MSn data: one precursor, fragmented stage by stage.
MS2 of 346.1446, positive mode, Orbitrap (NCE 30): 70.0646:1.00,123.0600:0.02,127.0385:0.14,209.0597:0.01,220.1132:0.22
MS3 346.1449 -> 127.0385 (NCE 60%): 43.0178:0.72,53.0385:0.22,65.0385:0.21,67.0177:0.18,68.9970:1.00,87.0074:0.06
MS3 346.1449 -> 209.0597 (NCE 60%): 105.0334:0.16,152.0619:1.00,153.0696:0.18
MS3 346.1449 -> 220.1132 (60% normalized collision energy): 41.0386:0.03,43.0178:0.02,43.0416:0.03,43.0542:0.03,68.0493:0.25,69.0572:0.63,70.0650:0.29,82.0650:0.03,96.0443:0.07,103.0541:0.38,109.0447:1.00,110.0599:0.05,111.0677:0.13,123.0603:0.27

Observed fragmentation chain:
C19H21FNO4+ -(C13H14FNO)-> C6H7O3+
C19H21FNO4+ -(C6H6O3)-> C13H15FNO+
1. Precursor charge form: [M+H]+
2. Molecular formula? C19H20FNO4
3. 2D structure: Cc1cc(OC2CCN(C(=O)CCc3ccccc3F)C2)cc(=O)o1
